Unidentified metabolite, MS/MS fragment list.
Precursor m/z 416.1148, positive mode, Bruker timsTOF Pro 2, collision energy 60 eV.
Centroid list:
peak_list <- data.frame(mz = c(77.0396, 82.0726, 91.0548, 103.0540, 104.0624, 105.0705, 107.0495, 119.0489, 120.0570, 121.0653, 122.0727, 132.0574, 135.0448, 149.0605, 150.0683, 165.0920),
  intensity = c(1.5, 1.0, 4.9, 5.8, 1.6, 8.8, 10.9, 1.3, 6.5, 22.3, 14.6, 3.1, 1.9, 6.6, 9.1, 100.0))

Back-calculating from [M+Na]+, 416.1148 - 22.9892 yields a neutral mass of 393.1256 Da.
Of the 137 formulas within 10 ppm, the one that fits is C19H23NO6S (+2.5 ppm, RDBE 9).
Product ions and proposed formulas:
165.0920 C10H13O2+, loss of C9H10NNaO4S
150.0683 C9H10O2+, loss of C10H13NNaO4S
149.0605 C9H9O2+, loss of C10H14NNaO4S
122.0727 C8H10O+, loss of C11H13NNaO5S
121.0653 C8H9O+, loss of C11H14NNaO5S; methoxybenzyl
107.0495 C7H7O+, loss of C12H16NNaO5S; hydroxybenzyl
105.0705 C8H9+, loss of C11H14NNaO6S
Substructure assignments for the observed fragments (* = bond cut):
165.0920 *Cc1cc(OC)c(OC)cc1C
150.0683 *c1cc(OC)c(OC)cc1C
149.0605 *c1cc(OC)c(OC)cc1C
In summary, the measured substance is COc1cc(C)c(CN(C)S(=O)(=O)c2ccc3c(c2)OCCO3)cc1OC, of composition C19H23NO6S.
